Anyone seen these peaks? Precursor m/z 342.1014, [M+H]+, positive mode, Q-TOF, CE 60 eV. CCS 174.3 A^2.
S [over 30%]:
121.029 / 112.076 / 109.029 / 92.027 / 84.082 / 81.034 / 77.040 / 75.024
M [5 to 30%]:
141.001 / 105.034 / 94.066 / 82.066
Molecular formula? C15H19NO6S
Candidate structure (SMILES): CC1(C)OCC2CC21NS(=O)(=O)c1ccc(OCC(=O)O)cc1
Which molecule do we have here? 2-[4-({2,2-dimethyl-3-oxabicyclo[3.1.0]hexan-1-yl}sulfamoyl)phenoxy]acetic acid
